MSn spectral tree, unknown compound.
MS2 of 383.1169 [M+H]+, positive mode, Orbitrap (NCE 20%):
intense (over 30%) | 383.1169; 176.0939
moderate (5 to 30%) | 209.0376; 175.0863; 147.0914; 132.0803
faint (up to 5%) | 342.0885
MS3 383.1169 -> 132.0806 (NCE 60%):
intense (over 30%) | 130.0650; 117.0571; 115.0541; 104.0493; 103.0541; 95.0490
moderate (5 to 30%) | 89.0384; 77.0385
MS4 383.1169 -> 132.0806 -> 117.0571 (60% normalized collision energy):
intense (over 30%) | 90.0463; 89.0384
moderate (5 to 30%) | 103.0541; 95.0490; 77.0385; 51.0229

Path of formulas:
C19H19N4O3S+ -(C10H9N3O3S)-> C9H10N+ -(CH3)-> C8H7N+
formula: C19H18N4O3S
smiles: O=C1CCCc2cc(NS(=O)(=O)c3cnn(-c4ccccc4)c3)ccc2N1
